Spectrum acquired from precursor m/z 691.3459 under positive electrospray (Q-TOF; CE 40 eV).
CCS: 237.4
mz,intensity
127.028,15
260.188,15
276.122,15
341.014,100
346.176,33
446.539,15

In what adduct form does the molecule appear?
[2M+H]+
Write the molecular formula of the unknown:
C19H19N7
Annotate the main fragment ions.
346.176 C19H20N7+; 127.028 C8H3N2+
Which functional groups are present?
benzene ring; imidazole; pyrimidine
Suggested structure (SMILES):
c1ccc2c(c1)nc(CNc1ncnc3c1ncn3C1CC1)n2C1CC1
